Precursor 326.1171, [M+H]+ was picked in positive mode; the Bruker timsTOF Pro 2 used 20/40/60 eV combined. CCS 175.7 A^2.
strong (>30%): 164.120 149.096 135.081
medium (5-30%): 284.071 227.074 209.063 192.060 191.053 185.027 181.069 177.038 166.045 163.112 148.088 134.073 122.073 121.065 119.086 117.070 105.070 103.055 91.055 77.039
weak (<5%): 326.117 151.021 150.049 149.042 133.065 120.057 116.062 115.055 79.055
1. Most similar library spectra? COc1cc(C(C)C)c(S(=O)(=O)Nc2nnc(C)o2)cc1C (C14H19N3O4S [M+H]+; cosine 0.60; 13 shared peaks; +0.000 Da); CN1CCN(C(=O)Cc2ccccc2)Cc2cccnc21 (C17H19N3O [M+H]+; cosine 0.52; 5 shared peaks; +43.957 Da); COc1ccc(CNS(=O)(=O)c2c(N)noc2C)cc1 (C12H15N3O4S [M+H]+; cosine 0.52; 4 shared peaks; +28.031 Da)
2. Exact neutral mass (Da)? 325.1096
3. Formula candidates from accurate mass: C14H19N3O4S (+0.6 ppm), C17H16ClN5 (+1.2 ppm), C10H20F4NO4P (+9.9 ppm); 57 CHNOPSFCl formulas within 10 ppm
4. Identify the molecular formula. C14H19N3O4S
5. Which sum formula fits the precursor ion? C14H20N3O4S+
6. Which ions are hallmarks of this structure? 91.055 = benzyl/tropylium
7. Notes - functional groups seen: methoxy; sulfonamide; benzene ring
8. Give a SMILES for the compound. COc1cc(C(C)C)c(S(=O)(=O)Nc2nonc2C)cc1C
